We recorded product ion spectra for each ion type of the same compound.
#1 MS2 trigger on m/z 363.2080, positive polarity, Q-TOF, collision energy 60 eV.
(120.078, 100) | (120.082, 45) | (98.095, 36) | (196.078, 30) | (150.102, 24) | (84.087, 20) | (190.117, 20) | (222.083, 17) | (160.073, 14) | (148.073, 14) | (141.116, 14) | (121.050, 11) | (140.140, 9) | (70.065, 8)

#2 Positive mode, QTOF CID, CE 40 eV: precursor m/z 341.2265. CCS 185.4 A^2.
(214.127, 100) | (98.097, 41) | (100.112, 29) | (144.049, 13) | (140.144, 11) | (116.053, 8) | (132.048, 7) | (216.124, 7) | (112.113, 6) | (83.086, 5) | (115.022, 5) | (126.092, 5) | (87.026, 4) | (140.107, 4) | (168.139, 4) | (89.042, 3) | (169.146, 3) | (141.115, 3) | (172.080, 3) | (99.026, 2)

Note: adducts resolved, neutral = 340.2188 from 363.2080 as [M+Na]+, 340.2192 from 341.2265 as [M+H]+.
Formula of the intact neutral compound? C18H32N2O2S. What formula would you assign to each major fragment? from the [M+Na]+ precursor, 222.083 C11H14N2OS+; 196.078 C10H14NOS+; 160.073 C8H11NNaO+; 120.078 C6H11NNa+; 98.095 C6H12N+. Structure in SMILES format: CC1CCN(C(=O)CSC(C)(C)C(=O)N2CCC(C)C2C)C1C.
